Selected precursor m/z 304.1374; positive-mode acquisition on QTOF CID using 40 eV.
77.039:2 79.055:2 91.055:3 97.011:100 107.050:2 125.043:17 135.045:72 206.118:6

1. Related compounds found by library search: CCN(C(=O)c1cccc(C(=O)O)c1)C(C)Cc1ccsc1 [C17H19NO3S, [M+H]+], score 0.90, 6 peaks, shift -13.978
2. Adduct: [M+H]+
3. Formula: C17H21NO2S
4. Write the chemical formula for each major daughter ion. 135.045 C8H7O2+, 125.043 C7H9S+, 97.011 C5H5S+
5. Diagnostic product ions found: 91.055 = benzyl/tropylium
6. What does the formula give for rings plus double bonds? 8
7. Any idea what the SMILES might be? CCN(Cc1cccc(C(=O)O)c1)C(C)Cc1ccsc1
